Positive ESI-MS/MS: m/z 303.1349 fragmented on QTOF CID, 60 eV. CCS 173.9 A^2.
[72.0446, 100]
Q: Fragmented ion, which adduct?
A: [M+H]+
Q: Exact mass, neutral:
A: 302.1267
Q: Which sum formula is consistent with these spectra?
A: C16H18N2O4
Q: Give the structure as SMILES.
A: CN(C)C(=O)Oc1cccc2c(OC(=O)N(C)C)cccc12
